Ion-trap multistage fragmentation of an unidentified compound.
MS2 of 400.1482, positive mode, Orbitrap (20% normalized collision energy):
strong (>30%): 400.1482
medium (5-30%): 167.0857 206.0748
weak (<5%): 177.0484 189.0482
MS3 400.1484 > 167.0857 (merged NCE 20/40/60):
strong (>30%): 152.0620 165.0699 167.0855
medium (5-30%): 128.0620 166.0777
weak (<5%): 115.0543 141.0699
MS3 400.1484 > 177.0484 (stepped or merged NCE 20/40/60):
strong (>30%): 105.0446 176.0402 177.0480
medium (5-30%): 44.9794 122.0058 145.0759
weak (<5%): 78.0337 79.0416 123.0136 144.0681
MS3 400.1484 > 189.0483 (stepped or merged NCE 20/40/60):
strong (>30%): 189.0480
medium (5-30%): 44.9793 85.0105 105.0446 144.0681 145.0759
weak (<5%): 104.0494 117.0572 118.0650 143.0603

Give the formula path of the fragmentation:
C24H22N3OS+ -(C11H11N3OS)-> C13H11+
C24H22N3OS+ -(C15H13NO)-> C9H9N2S+
C24H22N3OS+ -(C14H13NO)-> C10H9N2S+
Q: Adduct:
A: [M+H]+
Q: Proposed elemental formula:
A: C24H21N3OS
Q: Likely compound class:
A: Benzenoids > Benzene and substituted derivatives > Diphenylmethanes
Q: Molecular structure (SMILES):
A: O=C(NCCc1csc(-c2ccncc2)n1)C(c1ccccc1)c1ccccc1
